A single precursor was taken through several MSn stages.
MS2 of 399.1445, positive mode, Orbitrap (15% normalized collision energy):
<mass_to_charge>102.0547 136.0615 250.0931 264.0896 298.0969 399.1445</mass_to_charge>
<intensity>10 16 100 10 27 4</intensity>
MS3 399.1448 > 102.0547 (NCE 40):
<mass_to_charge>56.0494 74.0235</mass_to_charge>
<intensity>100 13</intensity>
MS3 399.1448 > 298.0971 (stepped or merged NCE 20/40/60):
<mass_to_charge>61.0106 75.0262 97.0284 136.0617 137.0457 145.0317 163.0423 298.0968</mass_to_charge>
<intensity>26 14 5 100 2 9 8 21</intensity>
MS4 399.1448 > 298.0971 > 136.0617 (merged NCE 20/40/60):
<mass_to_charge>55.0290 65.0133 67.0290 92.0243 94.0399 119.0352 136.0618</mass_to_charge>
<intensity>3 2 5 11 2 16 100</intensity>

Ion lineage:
C15H23N6O5S+ -(C11H15N5O3S)-> C4H8NO2+
C15H23N6O5S+ -(C4H7NO2)-> C11H16N5O3S+ -(C6H10O3S)-> C5H6N5+
{"adduct": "[M]+", "formula": "C15H23N6O5S+", "smiles": "C[S+](CCC(N)C(=O)O)CC1OC(n2cnc3c(N)ncnc32)C(O)C1O", "name": "S-adenosyl-L-methionine"}
